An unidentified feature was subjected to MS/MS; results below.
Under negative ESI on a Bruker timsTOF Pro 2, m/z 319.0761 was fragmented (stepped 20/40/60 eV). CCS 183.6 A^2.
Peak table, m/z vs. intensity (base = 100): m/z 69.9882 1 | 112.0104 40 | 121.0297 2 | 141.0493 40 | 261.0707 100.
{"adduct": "[M-H]-", "neutral_mass": "320.0831", "precursor_ion": "C15H15N2O4S-", "fragments": "261.0707 C13H13N2O2S-; 141.0493 C6H9N2S-; 112.0104 C4H4N2S-", "formula": "C15H16N2O4S", "rdbe": "9", "groups": "carboxylic acid, amide, benzene ring, thiazole", "smiles": "CCN(C(=O)c1ccc(OCC(=O)O)cc1)c1nc(C)cs1"}
